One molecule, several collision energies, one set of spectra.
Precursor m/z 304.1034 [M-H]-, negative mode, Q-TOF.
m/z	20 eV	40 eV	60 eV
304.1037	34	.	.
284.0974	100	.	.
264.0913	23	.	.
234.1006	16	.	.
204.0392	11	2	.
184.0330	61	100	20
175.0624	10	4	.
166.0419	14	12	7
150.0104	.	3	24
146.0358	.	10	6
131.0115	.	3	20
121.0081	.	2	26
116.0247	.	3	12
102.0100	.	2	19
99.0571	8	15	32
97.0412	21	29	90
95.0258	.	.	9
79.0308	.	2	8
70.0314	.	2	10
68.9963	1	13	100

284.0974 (C11H12F2N5O2-) rules the low-energy spectrum, and 68.9963 (CF3-) rules the high-energy one.
1. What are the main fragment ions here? 284.0974 C11H12F2N5O2-; 264.0913 C11H11FN5O2-; 234.1006 C10H12N5O2-; 204.0392 C7H5F3N3O-; 184.0330 C7H4F2N3O-; 175.0624 C8H7N4O-; 166.0419 C7H5FN3O-; 116.0247 C6H2N3-
2. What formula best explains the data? C11H14F3N5O2
3. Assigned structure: Cn1cc(C(NC(=O)N2CCNC(=O)C2)C(F)(F)F)cn1
